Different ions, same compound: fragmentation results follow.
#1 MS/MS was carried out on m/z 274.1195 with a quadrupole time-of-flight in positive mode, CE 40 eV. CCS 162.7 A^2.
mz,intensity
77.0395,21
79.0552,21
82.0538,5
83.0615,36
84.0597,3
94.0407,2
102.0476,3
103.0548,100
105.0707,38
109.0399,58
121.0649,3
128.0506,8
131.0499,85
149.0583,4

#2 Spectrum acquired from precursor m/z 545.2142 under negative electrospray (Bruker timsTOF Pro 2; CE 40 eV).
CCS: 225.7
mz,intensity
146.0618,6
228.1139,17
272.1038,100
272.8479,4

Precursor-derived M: 273.1122 from 274.1195 as [M+H]+; 273.1107 from 545.2142 as [2M-H]-.
{"formula": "C14H15N3O3", "fragments": "from the [M+H]+ precursor, 131.0499 C9H7O+; 109.0399 C5H5N2O+; 105.0707 C8H9+; 103.0548 C8H7+; 83.0615 C4H7N2+", "smiles": "Cn1nccc1C(=O)NCCc1ccc(C(=O)O)cc1"}
